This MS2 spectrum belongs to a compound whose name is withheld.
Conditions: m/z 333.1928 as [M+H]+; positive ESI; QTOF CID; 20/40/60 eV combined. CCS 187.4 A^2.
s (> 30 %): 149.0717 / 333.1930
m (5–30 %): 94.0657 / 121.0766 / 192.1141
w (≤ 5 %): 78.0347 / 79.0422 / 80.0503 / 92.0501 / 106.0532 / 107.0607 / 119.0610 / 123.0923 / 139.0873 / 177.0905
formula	C17H24N4O3
smiles	CN(C)c1ccncc1C(=O)NC1CCN(C2CCOCC2)C1=O
